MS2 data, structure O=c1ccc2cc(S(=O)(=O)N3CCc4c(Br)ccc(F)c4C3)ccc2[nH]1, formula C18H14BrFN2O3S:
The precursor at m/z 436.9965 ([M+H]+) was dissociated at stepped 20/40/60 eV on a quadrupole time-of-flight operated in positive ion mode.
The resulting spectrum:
BEGIN PEAKS
- 127.042[25.1]
- 128.050[46.6] (C9H6N+)
- 145.052[100.0] (C9H7NO+)
- 162.055[57.6]
- 227.978[10.9]
- 227.982[18.3] (C9H8BrFN+)
- 229.978[27.9]
- 436.998[56.0] (C18H15BrFN2O3S+)
END PEAKS
